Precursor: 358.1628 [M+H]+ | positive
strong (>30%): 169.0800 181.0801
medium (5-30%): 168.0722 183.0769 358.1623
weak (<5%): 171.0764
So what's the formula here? C16H27N3O2S2. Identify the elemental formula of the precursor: C16H28N3O2S2+. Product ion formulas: 181.0801 C9H13N2S+; 169.0800 C8H13N2S+; 168.0722 C8H12N2S+. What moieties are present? sulfonamide, pyrrolidine, thiazole. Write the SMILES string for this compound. O=S(=O)(CC1CCCCC1)NCCc1csc(N2CCCC2)n1. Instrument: Bruker timsTOF Pro 2. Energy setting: 40 eV. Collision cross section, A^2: 186.0.
